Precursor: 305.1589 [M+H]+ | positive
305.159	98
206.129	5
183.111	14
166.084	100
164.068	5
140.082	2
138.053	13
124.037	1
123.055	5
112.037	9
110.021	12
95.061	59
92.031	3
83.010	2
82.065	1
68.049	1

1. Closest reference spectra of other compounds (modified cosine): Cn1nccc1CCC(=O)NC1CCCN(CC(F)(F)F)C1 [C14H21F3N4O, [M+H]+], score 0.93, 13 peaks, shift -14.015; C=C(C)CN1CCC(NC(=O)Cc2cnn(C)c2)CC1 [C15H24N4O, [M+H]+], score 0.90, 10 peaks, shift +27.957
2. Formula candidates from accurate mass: C13H19F3N4O (+1.7 ppm), C15H25FO3S (+2.6 ppm), C11H24F3N2O2P (-3.7 ppm); 23 CHNOPSFCl formulas within 10 ppm
3. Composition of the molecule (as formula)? C13H19F3N4O
4. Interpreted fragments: 183.111 C7H14F3N2+; 166.084 C7H11F3N+; 138.053 C5H7F3N+; 110.021 C3H3F3N+; 95.061 C5H7N2+
5. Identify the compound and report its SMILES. Cn1cc(CC(=O)NC2CCN(CC(F)(F)F)CC2)cn1
6. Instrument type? Bruker timsTOF Pro 2
7. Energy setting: 20/40/60 eV combined
8. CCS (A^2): 167.4
